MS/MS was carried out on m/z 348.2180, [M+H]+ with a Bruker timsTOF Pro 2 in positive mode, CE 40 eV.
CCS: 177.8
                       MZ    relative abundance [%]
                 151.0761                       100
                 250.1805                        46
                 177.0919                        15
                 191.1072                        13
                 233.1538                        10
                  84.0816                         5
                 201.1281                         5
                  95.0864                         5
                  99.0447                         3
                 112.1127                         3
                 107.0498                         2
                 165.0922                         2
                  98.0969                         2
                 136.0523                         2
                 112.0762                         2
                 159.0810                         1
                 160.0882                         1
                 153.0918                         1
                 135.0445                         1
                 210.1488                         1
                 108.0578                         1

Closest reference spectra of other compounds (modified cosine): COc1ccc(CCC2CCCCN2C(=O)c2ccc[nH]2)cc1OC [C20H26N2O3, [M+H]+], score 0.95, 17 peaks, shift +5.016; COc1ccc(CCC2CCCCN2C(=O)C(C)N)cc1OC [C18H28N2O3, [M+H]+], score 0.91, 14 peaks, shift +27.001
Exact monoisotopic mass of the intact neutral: 347.2097
Formula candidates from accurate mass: C21H25N5 (-0.8 ppm), C20H29NO4 (+3.1 ppm), C15H27F2N5O2 (-7.4 ppm); 21 CHNOPSFCl formulas within 10 ppm
Deduce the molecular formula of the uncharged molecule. C20H29NO4
Fragment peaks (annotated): 250.1805 C15H24NO2+, 233.1538 C15H21O2+, 201.1281 C14H17O+, 191.1072 C12H15O2+, 177.0919 C11H13O2+, 151.0761 C9H11O2+, 95.0864 C7H11+, 84.0816 C5H10N+
Which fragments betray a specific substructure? 107.0498 = hydroxybenzyl, 84.0816 = tetrahydropyridinium (piperidine type)
DBE: 7
What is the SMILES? COc1ccc(CCC2CCCCN2C(=O)C2CCOC2)cc1OC
